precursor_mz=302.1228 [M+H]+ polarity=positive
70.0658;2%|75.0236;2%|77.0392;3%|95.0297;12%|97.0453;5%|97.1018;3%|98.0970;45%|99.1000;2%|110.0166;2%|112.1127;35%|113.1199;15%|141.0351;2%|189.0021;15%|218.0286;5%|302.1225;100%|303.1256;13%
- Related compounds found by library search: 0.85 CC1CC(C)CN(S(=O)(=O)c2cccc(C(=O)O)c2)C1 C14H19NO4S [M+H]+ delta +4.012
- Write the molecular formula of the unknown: C14H20FNO3S
- Peak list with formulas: 218.0286 C8H9FNO3S+; 189.0021 C7H6FO3S+; 112.1127 C7H14N+; 98.0970 C6H12N+; 95.0297 C6H4F+
- Double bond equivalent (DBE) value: 5
- Common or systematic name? 1-(5-fluoro-2-methoxybenzenesulfonyl)-3,5-dimethylpiperidine
- Best-matching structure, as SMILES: COc1ccc(F)cc1S(=O)(=O)N1CC(C)CC(C)C1
- MS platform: Bruker timsTOF Pro 2
- Which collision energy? 20/40/60 eV combined
- Collision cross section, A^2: 160.7
